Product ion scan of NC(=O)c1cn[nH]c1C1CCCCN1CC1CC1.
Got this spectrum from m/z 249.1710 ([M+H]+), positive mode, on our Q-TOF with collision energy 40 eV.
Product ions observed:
161.0717:100[C9H9N2O+] 178.0982:74[C9H12N3O+] 138.1285:73[C9H16N+] 133.0767:38[C8H9N2+] 84.0817:37[C5H10N+] 106.0661:20[C7H8N+] 176.0825:18[C9H10N3O+] 195.1248:17[C9H15N4O+] 135.0925:15[C8H11N2+] 110.0974:14[C7H12N+] 160.0876:13[C9H10N3+] 135.0560:13[C7H7N2O+] 124.1129:13[C8H14N+] 116.0502:7[C8H6N+] 148.0511:6[C7H6N3O+]
